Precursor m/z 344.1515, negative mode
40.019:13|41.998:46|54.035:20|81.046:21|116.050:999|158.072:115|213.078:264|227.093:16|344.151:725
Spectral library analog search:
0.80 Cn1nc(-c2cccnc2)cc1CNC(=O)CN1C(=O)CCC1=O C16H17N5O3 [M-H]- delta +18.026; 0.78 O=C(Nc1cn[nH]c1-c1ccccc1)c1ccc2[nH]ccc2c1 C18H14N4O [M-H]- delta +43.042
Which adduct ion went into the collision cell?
[M-H]-
Empirical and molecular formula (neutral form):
C20H19N5O
Precursor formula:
C20H18N5O-
MS2 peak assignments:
213.078 C11H9N4O-; 158.072 C9H8N3-; 116.050 C8H6N-
Mass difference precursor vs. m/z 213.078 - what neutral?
C9H9N
Diagnostic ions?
41.998 = cyanate
Inferred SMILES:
Cn1nccc1-c1ccc(CNC(=O)Cn2ccc3ccccc32)cn1
Instrument:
Orbitrap ID-X, MSn scans merged into one pseudo-MS2
Which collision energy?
merged NCE 20/30/40/60
